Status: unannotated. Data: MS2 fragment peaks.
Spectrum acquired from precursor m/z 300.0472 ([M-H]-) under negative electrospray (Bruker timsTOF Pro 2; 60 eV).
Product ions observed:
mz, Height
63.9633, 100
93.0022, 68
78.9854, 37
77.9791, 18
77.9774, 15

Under [M-H]-, neutral M equals 300.0472 + 1.0073 = 301.0545 Da.
Mass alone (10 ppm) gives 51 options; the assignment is C13H16ClNO3S, error +1.8 ppm, RDBE 6.
Can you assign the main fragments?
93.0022 C2H5O2S-, loss of C11H10ClNO
78.9854 CH3O2S-, loss of C12H12ClNO
77.9791 CH2O2S-, loss of C12H13ClNO
63.9633 O2S-, loss of C13H15ClNO
Substructure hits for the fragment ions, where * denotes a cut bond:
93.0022 *CS(C)(=O)=O
78.9854 *S(C)(=O)=O
77.9791 *S(C)(=O)=O
Solution: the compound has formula C13H16ClNO3S and SMILES CS(=O)(=O)CCNC(=O)C1(c2cccc(Cl)c2)CC1.
